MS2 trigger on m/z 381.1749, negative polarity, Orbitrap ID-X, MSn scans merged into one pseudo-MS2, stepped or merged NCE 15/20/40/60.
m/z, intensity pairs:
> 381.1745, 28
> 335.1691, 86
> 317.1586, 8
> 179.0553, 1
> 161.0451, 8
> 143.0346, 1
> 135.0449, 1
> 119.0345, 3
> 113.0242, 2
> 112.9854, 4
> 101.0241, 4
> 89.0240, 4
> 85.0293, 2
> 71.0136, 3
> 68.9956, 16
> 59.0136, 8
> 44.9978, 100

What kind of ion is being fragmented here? [M+HCOO]-
State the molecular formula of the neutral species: C15H28O8
2D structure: OCCC(CCOC1OC(CO)C(O)C(O)C1O)C(C=C)CO
